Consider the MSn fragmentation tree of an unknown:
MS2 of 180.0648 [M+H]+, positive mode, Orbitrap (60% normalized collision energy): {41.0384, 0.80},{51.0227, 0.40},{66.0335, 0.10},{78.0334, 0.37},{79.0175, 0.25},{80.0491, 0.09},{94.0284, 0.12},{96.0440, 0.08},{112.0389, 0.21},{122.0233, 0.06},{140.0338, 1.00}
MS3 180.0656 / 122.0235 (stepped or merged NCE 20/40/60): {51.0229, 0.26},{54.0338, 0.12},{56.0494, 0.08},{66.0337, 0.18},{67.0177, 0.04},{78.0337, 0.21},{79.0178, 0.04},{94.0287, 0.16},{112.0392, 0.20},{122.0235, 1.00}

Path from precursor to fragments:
C9H10NO3+, minus C3H6O gives C6H4NO2+
{"formula": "C9H9NO3", "smiles": "C1CC1n1cc(C(=O)O)ccc1=O"}
